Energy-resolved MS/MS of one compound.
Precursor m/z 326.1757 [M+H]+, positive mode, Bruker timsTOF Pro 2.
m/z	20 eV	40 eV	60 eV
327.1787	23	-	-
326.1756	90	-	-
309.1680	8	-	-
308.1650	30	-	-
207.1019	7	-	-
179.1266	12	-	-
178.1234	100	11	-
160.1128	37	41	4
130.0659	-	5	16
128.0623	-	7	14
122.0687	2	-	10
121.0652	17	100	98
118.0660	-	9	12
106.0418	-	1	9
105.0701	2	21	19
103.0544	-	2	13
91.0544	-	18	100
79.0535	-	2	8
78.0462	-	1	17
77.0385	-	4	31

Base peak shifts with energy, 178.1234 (C11H16NO+) first, then 91.0544 (C7H7+) at the top of the ramp.
Q: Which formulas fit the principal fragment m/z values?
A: 308.1650 C20H22NO2+, 178.1234 C11H16NO+, 160.1128 C11H14N+, 130.0659 C9H8N+, 128.0623 C10H8+, 121.0652 C8H9O+, 118.0660 C8H8N+, 105.0701 C8H9+
Q: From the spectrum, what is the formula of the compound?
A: C20H23NO3
Q: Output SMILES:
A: COc1cccc(CC(=O)N2CC(C)OC(c3ccccc3)C2)c1
